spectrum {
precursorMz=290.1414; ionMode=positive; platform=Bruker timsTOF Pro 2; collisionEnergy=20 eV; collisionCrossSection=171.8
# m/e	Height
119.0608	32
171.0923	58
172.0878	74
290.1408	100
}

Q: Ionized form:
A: [M+H]+
Q: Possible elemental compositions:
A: C17H15N5 (+4.8 ppm), C12H21FN3O2P (-4.9 ppm), C9H16F5N5 (+5.3 ppm), C11H22F3NO2S (+6.2 ppm), C10H22ClF2N3O2 (-9.5 ppm); 22 CHNOPSFCl formulas within 10 ppm
Q: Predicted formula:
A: C17H15N5
Q: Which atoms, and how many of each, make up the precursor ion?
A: C17H16N5+
Q: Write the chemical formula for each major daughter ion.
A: 172.0878 C10H10N3+, 171.0923 C11H11N2+, 119.0608 C7H7N2+
Q: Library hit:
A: 6-[2-(1H-1,3-benzodiazol-2-yl)pyrrolidin-1-yl]pyridine-3-carbonitrile
Q: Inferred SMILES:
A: N#Cc1ccc(N2CCCC2c2nc3ccccc3[nH]2)nc1
